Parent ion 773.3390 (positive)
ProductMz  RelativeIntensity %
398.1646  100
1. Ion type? [2M+Na]+
2. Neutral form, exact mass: 375.1747
3. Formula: C23H22FN3O
4. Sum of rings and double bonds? 14
5. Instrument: Bruker timsTOF Pro 2
6. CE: 40 eV
7. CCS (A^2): 271.3
